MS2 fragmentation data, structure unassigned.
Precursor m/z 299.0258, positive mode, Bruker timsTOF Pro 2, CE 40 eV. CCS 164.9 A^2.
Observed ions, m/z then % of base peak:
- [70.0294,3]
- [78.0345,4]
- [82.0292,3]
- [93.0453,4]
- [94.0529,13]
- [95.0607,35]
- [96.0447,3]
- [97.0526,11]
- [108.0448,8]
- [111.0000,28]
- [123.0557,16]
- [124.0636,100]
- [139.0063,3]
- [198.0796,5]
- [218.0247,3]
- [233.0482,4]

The [M+H]+ assignment implies a neutral mass of 299.0258 - 1.0073 = 298.0185 Da.
How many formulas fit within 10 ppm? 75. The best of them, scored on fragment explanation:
C8H12FN2O5PS -1.1 ppm, 100%
C9H12ClFN2O4S -1.7 ppm, 100%
C12H11ClN2O3S +2.1 ppm, 100%
Product-ion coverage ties C12H11ClN2O3S with C8H12FN2O5PS; formula assigned as C12H11ClN2O3S (+2.1 ppm, RDBE 8).
Product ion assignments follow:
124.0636 C6H8N2O+, loss of C6H4ClO2S
123.0557 C6H7N2O+, loss of C6H5ClO2S
111.0000 C6H4Cl+, loss of C6H8N2O3S
108.0448 C6H6NO+, loss of C6H6ClNO2S
95.0607 C5H7N2+, loss of C7H5ClO3S
94.0529 C5H6N2+, loss of C7H6ClO3S
78.0345 C5H4N+, loss of C7H8ClNO3S
Interpreted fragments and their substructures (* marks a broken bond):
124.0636 *Nc1cc(OC)ccn1
123.0557 *Nc1cc(OC)ccn1
111.0000 *c1ccc(Cl)cc1
108.0448 *c1cc(OC)ccn1
Formula C12H11ClN2O3S - structure COc1ccnc(NS(=O)(=O)c2ccc(Cl)cc2)c1.
